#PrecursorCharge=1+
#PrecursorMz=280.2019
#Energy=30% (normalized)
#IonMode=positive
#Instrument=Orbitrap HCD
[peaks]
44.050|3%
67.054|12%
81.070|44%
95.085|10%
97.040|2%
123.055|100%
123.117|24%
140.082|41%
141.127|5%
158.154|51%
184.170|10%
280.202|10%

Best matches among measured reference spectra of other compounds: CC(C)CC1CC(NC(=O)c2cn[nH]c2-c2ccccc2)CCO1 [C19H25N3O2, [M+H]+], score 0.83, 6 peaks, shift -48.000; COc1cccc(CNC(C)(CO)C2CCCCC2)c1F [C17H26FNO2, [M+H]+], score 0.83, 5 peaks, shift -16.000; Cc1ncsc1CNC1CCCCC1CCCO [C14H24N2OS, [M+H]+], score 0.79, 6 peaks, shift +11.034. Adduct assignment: [M+H]+. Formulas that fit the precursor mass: C15H25N3O2 (-0.2 ppm), C8H25N9S (-2.6 ppm), C10H26ClN7 (+2.9 ppm), C12H26FN3O3 (-4.3 ppm). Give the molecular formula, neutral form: C15H25N3O2. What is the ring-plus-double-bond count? 5. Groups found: alcohol, secondary amine. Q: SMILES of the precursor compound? CC(NC(CCO)C1CCCCC1)c1ccc(=O)[nH]n1.
